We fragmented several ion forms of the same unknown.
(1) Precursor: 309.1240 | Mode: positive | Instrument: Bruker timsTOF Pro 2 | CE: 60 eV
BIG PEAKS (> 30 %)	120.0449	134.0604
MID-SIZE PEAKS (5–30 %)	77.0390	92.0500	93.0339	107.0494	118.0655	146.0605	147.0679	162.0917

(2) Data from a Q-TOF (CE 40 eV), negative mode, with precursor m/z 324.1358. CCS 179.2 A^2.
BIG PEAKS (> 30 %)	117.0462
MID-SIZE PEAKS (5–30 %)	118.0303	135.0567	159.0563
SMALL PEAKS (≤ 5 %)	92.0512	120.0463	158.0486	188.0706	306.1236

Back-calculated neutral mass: 325.1433 from 309.1240 as [M+H-NH3]+, 325.1431 from 324.1358 as [M-H]-.
- Deduce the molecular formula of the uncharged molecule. C18H19N3O3
- Peak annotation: from the [M-H]- precursor, 159.0563 C9H7N2O-; 135.0567 C7H7N2O-; 118.0303 C7H4NO-; 117.0462 C7H5N2-
- Please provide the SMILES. CC1CN(CC(=O)Nc2ccccc2C(N)=O)c2ccccc2O1
